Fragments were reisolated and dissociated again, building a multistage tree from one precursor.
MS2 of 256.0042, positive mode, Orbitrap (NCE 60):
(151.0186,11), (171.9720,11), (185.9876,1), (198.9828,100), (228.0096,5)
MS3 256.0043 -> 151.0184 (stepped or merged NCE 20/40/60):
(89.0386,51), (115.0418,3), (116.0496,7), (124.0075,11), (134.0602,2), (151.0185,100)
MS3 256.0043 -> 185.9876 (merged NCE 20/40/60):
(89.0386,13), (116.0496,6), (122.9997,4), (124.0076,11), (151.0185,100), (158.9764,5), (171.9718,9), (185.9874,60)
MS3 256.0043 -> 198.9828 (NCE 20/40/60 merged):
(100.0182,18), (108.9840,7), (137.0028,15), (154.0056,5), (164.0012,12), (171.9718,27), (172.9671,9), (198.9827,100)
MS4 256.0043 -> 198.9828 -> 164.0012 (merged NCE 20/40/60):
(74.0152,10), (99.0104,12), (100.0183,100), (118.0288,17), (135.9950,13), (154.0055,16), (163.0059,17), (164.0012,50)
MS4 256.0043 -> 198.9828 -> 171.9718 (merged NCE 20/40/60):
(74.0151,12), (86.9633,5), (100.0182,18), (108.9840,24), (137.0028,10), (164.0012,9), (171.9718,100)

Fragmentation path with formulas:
C10H8Cl2N3O+ -(C2H2ClN2O)-> C8H6ClN+
C10H8Cl2N3O+ -(C2H2N2O)-> C8H6Cl2N+
C10H8Cl2N3O+ -(C2H3NO)-> C8H5Cl2N2+ -(CHN)-> C7H4Cl2N+
Question: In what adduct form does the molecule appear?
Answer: [M+H]+
Question: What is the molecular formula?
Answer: C10H7Cl2N3O
Question: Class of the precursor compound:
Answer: Benzodiazines
Question: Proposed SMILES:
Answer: O=C1CN2Cc3c(ccc(Cl)c3Cl)NC2=N1
Question: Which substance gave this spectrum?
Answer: anagrelide
